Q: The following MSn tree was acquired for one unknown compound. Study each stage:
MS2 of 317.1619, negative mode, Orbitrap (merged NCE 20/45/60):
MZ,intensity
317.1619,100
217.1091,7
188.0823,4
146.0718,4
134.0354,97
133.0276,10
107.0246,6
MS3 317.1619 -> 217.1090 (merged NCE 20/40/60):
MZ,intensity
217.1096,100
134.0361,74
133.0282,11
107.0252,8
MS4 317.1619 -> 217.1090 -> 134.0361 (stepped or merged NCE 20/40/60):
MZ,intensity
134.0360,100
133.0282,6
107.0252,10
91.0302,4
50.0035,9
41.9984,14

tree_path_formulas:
C16H21N4O3- -(C5H8O2)-> C11H13N4O- -(C5H9N)-> C6H4N3O-
{"adduct": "[M-H]-", "formula": "C16H22N4O3", "smiles": "CCCOCC(=O)N1CCC(n2c(=O)[nH]c3cccnc32)CC1"}
